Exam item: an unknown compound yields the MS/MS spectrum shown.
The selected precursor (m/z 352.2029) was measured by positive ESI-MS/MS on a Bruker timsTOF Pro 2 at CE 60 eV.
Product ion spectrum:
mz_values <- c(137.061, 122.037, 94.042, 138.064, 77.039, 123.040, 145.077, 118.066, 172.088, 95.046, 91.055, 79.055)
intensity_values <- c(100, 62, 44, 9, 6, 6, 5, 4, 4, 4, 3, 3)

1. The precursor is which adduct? [M+H]+
2. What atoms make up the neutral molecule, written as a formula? C21H25N3O2
3. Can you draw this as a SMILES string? COc1cc(CNc2cnn(-c3ccccc3)c2C)ccc1OC(C)C
4. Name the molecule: N-{[3-methoxy-4-(propan-2-yloxy)phenyl]methyl}-5-methyl-1-phenyl-1H-pyrazol-4-amine
